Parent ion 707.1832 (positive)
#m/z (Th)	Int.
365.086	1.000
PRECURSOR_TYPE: [2M+Na]+. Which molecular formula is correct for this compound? C14H16F2N4O2S. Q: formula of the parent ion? C28H32F4N8NaO4S2+. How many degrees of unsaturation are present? 8. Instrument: Bruker timsTOF Pro 2. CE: 20 eV. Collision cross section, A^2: 253.8.
